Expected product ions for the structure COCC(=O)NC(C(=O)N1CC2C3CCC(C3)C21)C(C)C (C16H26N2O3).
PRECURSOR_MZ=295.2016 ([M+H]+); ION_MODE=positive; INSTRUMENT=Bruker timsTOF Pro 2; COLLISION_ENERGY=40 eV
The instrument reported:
 ProductMz     Height
=====================
   144.103        100
   124.113         68
    84.081         68
   116.108         19
    79.054         15
   107.086         11
    86.097          9
    72.081          5
   136.113          3
    91.055          3
    77.039          2
